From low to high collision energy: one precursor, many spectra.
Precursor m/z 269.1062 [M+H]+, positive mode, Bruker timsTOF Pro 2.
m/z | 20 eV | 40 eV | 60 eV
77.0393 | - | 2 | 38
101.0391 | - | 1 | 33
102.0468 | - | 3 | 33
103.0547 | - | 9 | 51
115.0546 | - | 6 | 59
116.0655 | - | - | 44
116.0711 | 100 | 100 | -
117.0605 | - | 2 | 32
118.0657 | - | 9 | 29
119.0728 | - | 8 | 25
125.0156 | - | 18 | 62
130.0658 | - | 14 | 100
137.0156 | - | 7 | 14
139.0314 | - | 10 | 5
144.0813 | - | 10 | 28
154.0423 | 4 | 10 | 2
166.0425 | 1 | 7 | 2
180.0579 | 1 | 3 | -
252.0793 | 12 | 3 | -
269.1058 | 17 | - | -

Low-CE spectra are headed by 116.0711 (C5H10NO2+); high-CE spectra are headed by 130.0658 (C9H8N+).
- Main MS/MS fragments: 252.0793 C13H15ClNO2+, 154.0423 C8H9ClN+, 144.0813 C10H10N+, 137.0156 C8H6Cl+, 130.0658 C9H8N+, 125.0156 C7H6Cl+, 119.0728 C8H9N+, 116.0711 C5H10NO2+
- Elemental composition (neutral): C13H17ClN2O2
- SMILES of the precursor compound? COCC(=O)N1CCNC(c2ccccc2Cl)C1
